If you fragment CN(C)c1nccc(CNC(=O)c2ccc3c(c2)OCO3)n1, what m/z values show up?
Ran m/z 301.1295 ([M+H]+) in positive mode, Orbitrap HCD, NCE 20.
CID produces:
| mass | RelativeIntensity |
| :-: | :-: |
| 149.023 | 66 |
| 152.105 | 7 |
| 283.119 | 9 |
| 301.129 | 100 |
